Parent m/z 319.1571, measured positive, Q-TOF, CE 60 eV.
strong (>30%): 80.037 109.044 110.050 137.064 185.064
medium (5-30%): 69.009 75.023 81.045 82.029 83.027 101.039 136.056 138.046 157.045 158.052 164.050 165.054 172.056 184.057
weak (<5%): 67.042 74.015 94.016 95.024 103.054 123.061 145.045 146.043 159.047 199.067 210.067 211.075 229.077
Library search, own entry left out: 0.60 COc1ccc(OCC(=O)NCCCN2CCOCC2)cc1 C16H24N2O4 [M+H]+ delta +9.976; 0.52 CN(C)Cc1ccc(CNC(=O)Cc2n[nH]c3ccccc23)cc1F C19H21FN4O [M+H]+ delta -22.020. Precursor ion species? [M+H]+. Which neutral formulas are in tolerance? C15H26O5S (-0.9 ppm), C10H25Cl2FN6 (-1.1 ppm), C16H19FN4O2 (+1.9 ppm), C13H23ClF4N2 (+3.9 ppm), C16H22N4OS (-5.1 ppm); 37 CHNOPSFCl formulas within 10 ppm. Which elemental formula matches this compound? C16H19FN4O2. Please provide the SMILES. C(NC(=O)c1ccc(OC)nn1)c1ccc(CN(C)C)c(F)c1.
